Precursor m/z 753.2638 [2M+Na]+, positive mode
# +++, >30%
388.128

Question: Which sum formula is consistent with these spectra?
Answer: C20H19N3O4
Question: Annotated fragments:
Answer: 388.128 C20H19N3NaO4+
Question: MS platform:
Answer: Bruker timsTOF Pro 2
Question: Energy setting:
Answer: 20 eV
Question: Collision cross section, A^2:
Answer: 262.2
